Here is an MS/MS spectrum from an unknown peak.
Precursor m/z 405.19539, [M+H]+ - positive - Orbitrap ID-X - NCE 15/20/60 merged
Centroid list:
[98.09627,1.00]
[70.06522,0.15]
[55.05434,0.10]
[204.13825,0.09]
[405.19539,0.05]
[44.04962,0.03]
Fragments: 204.13825 C13H18NO+; 98.09627 C6H12N+; 70.06522 C4H8N+; 55.05434 C4H7+
Formula: C20H28N4O3S
Rdbe: 9
Groups: tertiary amine; sulfonamide; benzene ring; piperidine; imidazole
Smiles: CN1CCC(Oc2ccc(CNS(=O)(=O)c3cn4c(n3)CCCC4)cc2)CC1
